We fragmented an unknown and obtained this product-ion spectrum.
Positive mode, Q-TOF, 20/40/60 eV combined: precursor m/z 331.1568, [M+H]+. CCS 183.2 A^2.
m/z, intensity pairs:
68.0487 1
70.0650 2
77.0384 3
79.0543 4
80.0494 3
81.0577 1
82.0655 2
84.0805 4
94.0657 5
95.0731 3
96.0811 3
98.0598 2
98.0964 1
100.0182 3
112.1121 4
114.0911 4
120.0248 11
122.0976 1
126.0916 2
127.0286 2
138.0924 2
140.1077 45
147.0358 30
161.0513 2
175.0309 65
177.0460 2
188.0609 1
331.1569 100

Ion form [M+H]+; neutral M computed as 331.1568 - 1.0073 = 330.1495.
10 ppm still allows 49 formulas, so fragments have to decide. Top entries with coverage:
C18H23N2O2P -0.6 ppm, 93%
C8H21F2N8O2P +0.6 ppm, 76%
C17H19FN4O2 +1.0 ppm, 98%
C19H23ClN2O -1.1 ppm, 77%
C12H22N6O3S +6.4 ppm, 97%
Scoring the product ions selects C17H19FN4O2 (mass error +1.0 ppm, RDBE 10).
Fragment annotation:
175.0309 C9H4FN2O+, loss of C8H16N2O
147.0358 C8H4FN2+, loss of C9H16N2O2
140.1077 C8H14NO+, loss of C9H6FN3O
112.1121 C7H14N+, loss of C10H6FN3O2
94.0657 C6H8N+, loss of C11H12FN3O2
84.0805 C5H10N+, loss of C12H10FN3O2
79.0543 C6H7+, loss of C11H13FN4O2
This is N-[(4-cyclopropylmorpholin-2-yl)methyl]-7-fluoroquinoxaline-6-carboxamide (C17H19FN4O2): O=C(NCC1CN(C2CC2)CCO1)c1cc2nccnc2cc1F
